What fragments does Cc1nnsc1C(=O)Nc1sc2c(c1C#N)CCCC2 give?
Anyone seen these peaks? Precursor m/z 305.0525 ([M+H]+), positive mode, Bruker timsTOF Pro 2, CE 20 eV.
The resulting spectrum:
98.9903 : 0.24
101.0175 : 0.07
177.0492 : 0.11
205.0435 : 0.80
215.0641 : 0.09
216.0723 : 0.09
217.0428 : 0.07
243.0586 : 0.13
244.0661 : 0.39
249.0514 : 0.13
277.0478 : 0.12
305.0528 : 1.00
